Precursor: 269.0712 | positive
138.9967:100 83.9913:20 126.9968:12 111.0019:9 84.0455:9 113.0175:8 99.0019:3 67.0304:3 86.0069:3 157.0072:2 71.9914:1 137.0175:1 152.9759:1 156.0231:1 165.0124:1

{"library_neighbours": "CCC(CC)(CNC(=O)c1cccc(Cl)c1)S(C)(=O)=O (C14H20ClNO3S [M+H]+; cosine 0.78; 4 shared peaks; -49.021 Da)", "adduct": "[M+H]+", "candidate_formulas": "C11H18Cl2O3 (+2.3 ppm), C10H12N4O3S (+3.4 ppm), C6H11F2N6O2P (-3.7 ppm); 35 CHNOPSFCl formulas within 10 ppm", "formula": "C10H12N4O3S", "fragments": "138.9967 C5H3N2OS+, 126.9968 C4H3N2OS+, 83.9913 C3H2NS+", "groups": "amide; thiazole", "smiles": "CC(=O)N1CC(C(=O)Nc2nc(C(N)=O)cs2)C1", "instrument": "Bruker timsTOF Pro 2", "collision_energy": "60 eV", "ccs": "152.2"}
